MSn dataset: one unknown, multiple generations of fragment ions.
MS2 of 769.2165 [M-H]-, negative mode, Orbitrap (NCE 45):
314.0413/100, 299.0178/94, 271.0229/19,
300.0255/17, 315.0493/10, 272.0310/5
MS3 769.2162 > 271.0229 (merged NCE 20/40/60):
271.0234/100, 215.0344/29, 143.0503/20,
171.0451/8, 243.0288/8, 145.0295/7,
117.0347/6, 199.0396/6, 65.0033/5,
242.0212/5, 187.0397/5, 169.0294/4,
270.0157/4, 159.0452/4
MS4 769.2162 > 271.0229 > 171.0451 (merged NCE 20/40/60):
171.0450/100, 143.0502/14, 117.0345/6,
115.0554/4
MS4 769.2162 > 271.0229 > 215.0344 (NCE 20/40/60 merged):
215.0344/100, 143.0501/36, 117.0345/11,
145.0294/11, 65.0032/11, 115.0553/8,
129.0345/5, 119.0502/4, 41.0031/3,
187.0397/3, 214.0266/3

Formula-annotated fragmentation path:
C34H41O20- -(C20H34O14)-> C14H7O6- -(C2O2)-> C12H7O4-
FORMULA	C34H42O20
CLASS	Phenylpropanoids and polyketides > Flavonoids > Flavonoid glycosides
SMILES	COc1c(O)cc2oc(-c3ccc(O)cc3)c(OC3OC(COC4OC(C)C(O)C(O)C4O)C(O)C(O)C3OC3OC(C)C(O)C(O)C3O)c(=O)c2c1O
